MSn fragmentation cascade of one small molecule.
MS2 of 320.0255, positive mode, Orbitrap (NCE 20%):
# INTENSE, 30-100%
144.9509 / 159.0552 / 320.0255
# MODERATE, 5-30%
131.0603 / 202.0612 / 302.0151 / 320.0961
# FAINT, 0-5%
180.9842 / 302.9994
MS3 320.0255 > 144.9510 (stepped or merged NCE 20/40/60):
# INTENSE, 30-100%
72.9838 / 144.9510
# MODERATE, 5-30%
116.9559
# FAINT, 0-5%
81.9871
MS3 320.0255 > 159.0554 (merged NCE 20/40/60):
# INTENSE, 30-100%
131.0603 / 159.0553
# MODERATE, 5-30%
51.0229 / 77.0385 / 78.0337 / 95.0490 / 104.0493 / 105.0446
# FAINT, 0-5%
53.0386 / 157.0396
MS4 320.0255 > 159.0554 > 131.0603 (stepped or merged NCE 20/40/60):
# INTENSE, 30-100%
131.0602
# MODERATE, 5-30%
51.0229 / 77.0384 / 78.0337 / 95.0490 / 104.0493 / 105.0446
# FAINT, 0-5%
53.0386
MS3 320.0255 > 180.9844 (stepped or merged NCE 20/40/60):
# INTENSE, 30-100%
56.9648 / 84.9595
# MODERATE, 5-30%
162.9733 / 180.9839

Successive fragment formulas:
C14H11ClN3O2S+ -(C9H9N3O)-> C5H2ClOS+
C14H11ClN3O2S+ -(C5H4ClNOS)-> C9H7N2O+ -(CO)-> C8H7N2+
Question: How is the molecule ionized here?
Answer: [M+H]+
Question: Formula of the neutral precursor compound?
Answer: C14H10ClN3O2S
Question: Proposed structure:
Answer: O=C(NCc1nccnc1-c1ccoc1)c1ccc(Cl)s1
